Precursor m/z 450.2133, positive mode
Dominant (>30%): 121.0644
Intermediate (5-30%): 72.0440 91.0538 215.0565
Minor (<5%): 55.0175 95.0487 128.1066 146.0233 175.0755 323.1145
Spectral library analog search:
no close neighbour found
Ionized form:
[M+H]+
Exact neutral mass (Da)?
449.2063
Possible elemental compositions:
C16H37ClN3O7P (+0.6 ppm), C24H27N5O4 (-0.6 ppm), C21H36FNO4S2 (-2.1 ppm), C13H30ClF2N9O4 (-3.8 ppm); 71 CHNOPSFCl formulas within 5 ppm
Suggest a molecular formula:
C24H27N5O4
Top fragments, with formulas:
323.1145 C17H15N4O3+, 215.0565 C10H7N4O2+, 121.0644 C8H9O+, 91.0538 C7H7+, 72.0440 C3H6NO+, 55.0175 C3H3O+
Telltale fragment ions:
91.0538 = benzyl/tropylium
Compound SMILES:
CCC(C)NC(=O)CCn1c(=O)c2ccccc2n2c(=O)n(Cc3cccc(OC)c3)nc12
Which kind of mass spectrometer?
Orbitrap ID-X
Which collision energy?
NCE 60%
